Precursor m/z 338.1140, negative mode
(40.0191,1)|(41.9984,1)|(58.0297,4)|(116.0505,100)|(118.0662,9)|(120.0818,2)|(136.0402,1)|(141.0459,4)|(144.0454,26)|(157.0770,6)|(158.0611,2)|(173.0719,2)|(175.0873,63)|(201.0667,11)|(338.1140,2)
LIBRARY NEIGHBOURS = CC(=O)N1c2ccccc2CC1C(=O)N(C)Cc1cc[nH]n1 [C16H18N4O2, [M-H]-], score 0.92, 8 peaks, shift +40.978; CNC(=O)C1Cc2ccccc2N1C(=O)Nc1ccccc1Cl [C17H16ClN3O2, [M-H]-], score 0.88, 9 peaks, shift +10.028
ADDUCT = [M-H]-
NEUTRAL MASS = 339.1219
FORMULA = C18H17N3O4
SMILES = CNC(=O)C1Cc2ccccc2N1C(=O)Nc1ccc2c(c1)OCO2
INSTRUMENT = Orbitrap ID-X, MSn scans merged into one pseudo-MS2
COLLISION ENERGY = stepped or merged NCE 15/20/40/60
